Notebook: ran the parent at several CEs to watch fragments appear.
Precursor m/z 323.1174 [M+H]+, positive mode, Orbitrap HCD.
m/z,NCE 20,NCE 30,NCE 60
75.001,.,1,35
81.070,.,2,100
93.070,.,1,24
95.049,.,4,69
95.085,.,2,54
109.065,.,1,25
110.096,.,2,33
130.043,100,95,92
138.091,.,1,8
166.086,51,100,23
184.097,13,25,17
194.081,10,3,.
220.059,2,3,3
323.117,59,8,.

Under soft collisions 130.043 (C4H8N3S+) leads; under hard collisions 81.070 (C6H9+) leads.
Q: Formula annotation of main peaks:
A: 166.086 C9H12NO2+, 130.043 C4H8N3S+, 110.096 C7H12N+, 109.065 C7H9O+, 95.085 C7H11+, 95.049 C6H7O+, 93.070 C7H9+, 81.070 C6H9+
Q: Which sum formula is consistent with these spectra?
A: C14H18N4O3S
Q: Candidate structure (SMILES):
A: CCc1nnc(NC(=O)CN2C(=O)C3CCCCC3C2=O)s1
